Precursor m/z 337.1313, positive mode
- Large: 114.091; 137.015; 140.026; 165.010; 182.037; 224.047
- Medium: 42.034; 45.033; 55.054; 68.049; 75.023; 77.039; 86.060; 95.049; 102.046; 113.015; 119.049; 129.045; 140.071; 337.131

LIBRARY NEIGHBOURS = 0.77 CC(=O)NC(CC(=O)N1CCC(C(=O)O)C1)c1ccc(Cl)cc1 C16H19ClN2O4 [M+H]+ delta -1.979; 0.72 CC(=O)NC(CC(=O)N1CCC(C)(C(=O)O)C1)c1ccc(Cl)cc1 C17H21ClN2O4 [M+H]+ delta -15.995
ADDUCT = [M+H]+
FORMULA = C17H21ClN2O3
FRAGMENTS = 224.047 C11H11ClNO2+, 182.037 C9H9ClNO+, 165.010 C9H6ClO+, 140.026 C7H7ClN+, 137.015 C8H6Cl+, 114.091 C6H12NO+, 102.046 C8H6+, 45.033 C2H5O+
SMILES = CC(=O)NC(CC(=O)N1CCOCC12CC2)c1ccc(Cl)cc1
INSTRUMENT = Orbitrap ID-X, MSn scans merged into one pseudo-MS2
COLLISION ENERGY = NCE 15/20/40/60 merged
